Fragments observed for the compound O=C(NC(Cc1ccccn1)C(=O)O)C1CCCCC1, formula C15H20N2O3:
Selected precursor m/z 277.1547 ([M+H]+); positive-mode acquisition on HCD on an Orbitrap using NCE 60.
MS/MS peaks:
{"masses": [55.0540, 121.0756, 83.0852, 94.0648, 106.0648, 132.0441, 150.0546, 93.0569, 104.0491], "heights": [999, 943, 769, 249, 173, 125, 54, 49, 41], "assignment": ["C4H7+", "C7H9N2+", "C6H11+", "C6H8N+", "C7H8N+", "C8H6NO+", "C8H8NO2+", "C6H7N+", "C7H6N+"]}
